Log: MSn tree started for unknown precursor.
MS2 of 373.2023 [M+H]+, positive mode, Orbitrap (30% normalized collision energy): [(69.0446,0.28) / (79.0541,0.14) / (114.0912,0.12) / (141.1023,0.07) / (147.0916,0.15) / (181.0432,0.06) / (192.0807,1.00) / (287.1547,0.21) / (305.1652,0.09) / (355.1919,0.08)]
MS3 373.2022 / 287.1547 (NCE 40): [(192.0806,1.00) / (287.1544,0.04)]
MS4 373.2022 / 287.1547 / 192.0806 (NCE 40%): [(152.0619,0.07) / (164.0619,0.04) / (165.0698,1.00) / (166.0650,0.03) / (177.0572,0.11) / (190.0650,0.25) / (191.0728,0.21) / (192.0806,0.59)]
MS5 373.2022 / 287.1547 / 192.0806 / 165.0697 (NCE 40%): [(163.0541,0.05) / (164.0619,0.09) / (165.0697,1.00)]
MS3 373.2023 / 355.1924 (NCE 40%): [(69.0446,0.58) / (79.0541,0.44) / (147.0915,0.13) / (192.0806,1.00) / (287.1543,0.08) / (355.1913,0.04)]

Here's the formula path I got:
C23H25N4O+, minus C3H6N2O gives C20H19N2+, minus C6H9N gives C14H10N+, minus CHN gives C13H9+
C23H25N4O+, minus H2O gives C23H23N4+
Question: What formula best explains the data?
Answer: C23H24N4O
Question: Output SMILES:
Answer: N#Cc1ccccc1-c1ccc(CNC2CC(Cn3cccn3)CC2O)cc1
